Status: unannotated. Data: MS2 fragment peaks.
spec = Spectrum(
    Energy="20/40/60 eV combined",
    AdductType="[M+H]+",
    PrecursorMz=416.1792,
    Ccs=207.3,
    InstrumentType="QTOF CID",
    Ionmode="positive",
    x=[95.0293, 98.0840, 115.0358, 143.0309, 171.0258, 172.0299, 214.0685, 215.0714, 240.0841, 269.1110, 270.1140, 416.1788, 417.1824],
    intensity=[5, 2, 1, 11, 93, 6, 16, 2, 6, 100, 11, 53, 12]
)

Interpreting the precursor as [M+H]+ gives M = 416.1792 - 1.0073, i.e. 415.1719 Da.
123 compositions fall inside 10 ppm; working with C22H23F2N3O3 (+2.8 ppm; RDBE 12).
Can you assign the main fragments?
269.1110 C13H15F2N2O2+, loss of C9H9NO
240.0841 C12H12F2NO2+, loss of C10H12N2O
214.0685 C10H10F2NO2+, loss of C12H14N2O
171.0258 C8H5F2O2+, loss of C14H19N3O
143.0309 C7H5F2O+, loss of C15H19N3O2
Rough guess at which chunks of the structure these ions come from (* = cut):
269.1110 *CN1CCN(C(=O)c2cccc(OC(F)F)c2)CC1
240.0841 *CCN(CC*)C(=O)c1cccc(OC(F)F)c1
171.0258 *C(=O)c1cccc(OC(F)F)c1
143.0309 *c1cccc(OC(F)F)c1
The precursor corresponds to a C22H23F2N3O3 species with structure O=C(c1cccc(OC(F)F)c1)N1CCN(CC(=O)N2CCc3ccccc32)CC1.
